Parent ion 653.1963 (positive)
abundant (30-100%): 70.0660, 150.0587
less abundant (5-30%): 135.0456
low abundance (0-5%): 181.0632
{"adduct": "[2M+H]+", "neutral_mass": "326.0936", "formula": "C14H18N2O5S", "precursor_ion": "C28H37N4O10S2+", "name": "3-({[(1,1-dioxo-1lambda6-thiolan-3-yl)(methyl)carbamoyl]amino}methyl)benzoic acid", "smiles": "CN(C(=O)NCc1cccc(C(=O)O)c1)C1CCS(=O)(=O)C1", "instrument": "Bruker timsTOF Pro 2", "collision_energy": "60 eV", "ccs": "237.7"}
